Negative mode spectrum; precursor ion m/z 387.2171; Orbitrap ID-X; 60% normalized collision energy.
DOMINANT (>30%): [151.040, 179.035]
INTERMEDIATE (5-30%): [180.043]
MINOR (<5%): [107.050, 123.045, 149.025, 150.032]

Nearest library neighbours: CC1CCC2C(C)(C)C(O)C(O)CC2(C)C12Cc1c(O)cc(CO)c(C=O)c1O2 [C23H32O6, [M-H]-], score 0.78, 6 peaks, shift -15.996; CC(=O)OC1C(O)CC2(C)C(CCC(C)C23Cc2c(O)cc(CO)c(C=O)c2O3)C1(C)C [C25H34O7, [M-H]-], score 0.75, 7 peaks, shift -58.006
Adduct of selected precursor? [M-H]-
What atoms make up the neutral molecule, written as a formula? C23H32O5
What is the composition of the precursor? C23H31O5-
Which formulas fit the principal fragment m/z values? 180.043 C9H8O4-; 179.035 C9H7O4-; 151.040 C8H7O3-; 107.050 C7H7O-
For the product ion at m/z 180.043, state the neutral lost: C14H23O
IHD? 8
What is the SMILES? c1(CO)cc(O)c(CC2(C)C3=CCC(O)C(C)(C)C3CCC2C)c(O)c1C=O
Q: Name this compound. Myrothecisin D
